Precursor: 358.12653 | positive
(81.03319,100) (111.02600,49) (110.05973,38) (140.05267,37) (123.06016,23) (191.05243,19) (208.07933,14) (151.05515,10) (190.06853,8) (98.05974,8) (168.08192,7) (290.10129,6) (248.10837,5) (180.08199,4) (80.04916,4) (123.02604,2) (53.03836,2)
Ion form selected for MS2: [M+H]+. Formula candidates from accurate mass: C12H16FN7O5 (-1.2 ppm), C12H21F6NO2S (-1.3 ppm), C20H20FNO2S (-1.7 ppm), C18H14F3N5 (-2.5 ppm); 39 CHNOPSFCl formulas within 5 ppm. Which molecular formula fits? C20H20FNO2S. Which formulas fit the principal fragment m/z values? 140.05267 C7H10NS+; 123.06016 C8H8F+; 111.02600 C6H7S+; 110.05973 C6H8NO+; 81.03319 C5H5O+. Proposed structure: c1cocc1CN(CCc1cccs1)C(=O)CCc1ccccc1F. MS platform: Orbitrap ID-X. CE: NCE 30.
